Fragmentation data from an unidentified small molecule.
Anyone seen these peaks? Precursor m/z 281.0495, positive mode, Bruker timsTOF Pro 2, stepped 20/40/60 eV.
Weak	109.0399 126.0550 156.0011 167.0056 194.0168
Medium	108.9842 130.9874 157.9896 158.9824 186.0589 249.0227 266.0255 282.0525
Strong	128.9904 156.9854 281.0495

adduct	[M+H]+
precursor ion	C13H11ClFN2O2+
fragments	249.0227 C12H7ClFN2O+; 156.9854 C7H3ClFO+; 128.9904 C6H3ClF+
neutral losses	CH4O (methanol) to 249.0227
formula	C13H10ClFN2O2
smiles	COc1ccc(NC(=O)c2cc(Cl)ccc2F)cn1
